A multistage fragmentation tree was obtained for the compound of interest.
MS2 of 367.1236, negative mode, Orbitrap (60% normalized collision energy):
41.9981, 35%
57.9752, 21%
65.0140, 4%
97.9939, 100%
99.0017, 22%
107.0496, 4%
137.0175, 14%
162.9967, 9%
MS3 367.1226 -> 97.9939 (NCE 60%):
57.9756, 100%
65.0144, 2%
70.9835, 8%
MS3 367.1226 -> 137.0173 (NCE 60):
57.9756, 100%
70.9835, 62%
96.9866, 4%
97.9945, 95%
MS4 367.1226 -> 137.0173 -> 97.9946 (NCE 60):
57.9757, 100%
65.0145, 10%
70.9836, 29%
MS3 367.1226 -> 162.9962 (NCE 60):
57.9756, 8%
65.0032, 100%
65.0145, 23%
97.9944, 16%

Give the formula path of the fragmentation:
C19H19N4O2S- -(C13H14N2O2)-> C6H5N2S- -(C3H3)-> C3H2N2S-
C19H19N4O2S- -(C12H16N2O)-> C7H3N2OS-
Q: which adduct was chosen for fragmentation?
[M-H]-
What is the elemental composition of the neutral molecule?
C19H20N4O2S
SMILES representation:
O=C1NCCCN(C(=O)Cc2csc3nccn23)C1Cc1ccccc1
